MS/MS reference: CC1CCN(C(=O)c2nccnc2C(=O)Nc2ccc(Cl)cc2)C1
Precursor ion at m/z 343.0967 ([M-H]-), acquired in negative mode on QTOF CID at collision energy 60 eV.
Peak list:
# m/z	Rel. Int.
79.0304	91
93.0459	33
93.0486	12
118.0417	23
120.0546	27
120.0587	18
161.0717	11
230.0130	100
CCS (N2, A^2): 180.2
